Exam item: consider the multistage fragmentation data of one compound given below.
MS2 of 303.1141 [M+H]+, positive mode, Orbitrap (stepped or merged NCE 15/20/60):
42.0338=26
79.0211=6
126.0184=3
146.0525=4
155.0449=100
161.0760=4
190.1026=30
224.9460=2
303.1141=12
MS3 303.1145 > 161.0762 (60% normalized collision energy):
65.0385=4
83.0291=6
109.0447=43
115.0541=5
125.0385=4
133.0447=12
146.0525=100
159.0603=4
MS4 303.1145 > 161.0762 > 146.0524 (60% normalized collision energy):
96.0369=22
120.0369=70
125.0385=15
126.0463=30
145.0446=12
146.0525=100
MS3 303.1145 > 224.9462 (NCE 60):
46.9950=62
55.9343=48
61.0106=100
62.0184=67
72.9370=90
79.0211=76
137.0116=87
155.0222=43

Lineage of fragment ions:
C16H16FN2O3+ -(C5H6N2O3)-> C11H10F+ -(CH3)-> C10H7F+
Formula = C16H15FN2O3
Smiles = O=C(O)c1coc(CN2CC=C(c3ccc(F)cc3)CC2)n1
